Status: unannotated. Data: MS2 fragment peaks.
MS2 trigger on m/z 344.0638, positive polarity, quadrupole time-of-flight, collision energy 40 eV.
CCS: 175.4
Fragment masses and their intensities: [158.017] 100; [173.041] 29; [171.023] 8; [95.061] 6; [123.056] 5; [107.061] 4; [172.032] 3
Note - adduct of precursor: [M+H]+
So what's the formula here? C14H15ClFN3O2S
Assigned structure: CCN(c1ccc(Cl)cc1F)S(=O)(=O)c1cnc2n1CCC2
